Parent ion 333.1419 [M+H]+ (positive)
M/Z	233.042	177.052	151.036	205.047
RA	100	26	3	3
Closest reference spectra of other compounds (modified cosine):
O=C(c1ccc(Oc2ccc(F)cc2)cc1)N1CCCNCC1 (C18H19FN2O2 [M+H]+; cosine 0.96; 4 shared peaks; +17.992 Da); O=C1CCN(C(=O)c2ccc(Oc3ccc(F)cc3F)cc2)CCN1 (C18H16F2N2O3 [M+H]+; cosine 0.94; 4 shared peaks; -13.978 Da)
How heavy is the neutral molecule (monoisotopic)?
332.1336
Formula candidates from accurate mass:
C13H21F5N2S (+0.2 ppm), C18H18F2N2O2 (+3.0 ppm), C13H19ClF2N6 (+5.6 ppm); 61 CHNOPSFCl formulas within 10 ppm
Formula:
C18H18F2N2O2
Which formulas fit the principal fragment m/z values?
233.042 C13H7F2O2+, 177.052 C11H7F2+
How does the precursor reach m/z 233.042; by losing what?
C5H12N2
Which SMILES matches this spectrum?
NC1CCN(C(=O)c2ccc(Oc3ccc(F)cc3F)cc2)CC1
Which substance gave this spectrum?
1-[4-(2,4-difluorophenoxy)benzoyl]piperidin-4-amine
Instrument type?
Bruker timsTOF Pro 2
CE:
40 eV
CCS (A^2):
181.5
